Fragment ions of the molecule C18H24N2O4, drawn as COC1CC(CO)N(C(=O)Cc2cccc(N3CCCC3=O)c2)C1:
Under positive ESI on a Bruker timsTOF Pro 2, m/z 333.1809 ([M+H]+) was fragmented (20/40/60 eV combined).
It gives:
333.1812 100 C18H25N2O4+
132.1025 53 C6H14NO2+
174.0920 51 C11H12NO+
315.1713 45 C18H23N2O3+
100.0766 19 C5H10NO+
114.0922 13 C6H12NO+
82.0663 12 C5H8N+
146.0970 11 C10H12N+
301.1546 6 C17H21N2O3+
118.0656 5 C8H8N+
91.0553 4 C7H7+
130.0670 3 C9H8N+
